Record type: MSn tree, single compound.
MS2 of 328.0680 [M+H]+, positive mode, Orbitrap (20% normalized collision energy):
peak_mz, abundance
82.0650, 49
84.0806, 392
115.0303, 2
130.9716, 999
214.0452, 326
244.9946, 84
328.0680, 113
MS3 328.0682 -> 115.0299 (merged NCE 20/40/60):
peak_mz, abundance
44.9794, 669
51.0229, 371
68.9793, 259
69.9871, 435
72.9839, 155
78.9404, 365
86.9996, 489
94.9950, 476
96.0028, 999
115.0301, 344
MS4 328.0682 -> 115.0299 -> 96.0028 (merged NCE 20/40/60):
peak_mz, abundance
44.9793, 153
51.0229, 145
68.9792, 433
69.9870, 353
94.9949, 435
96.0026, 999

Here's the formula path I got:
C14H16ClFN3OS+ -(C10H12ClNS)-> C4H4FN2O+
{"formula": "C14H15ClFN3OS", "smiles": "Fc1cnc(OC2CCN(Cc3ccc(Cl)s3)CC2)nc1"}
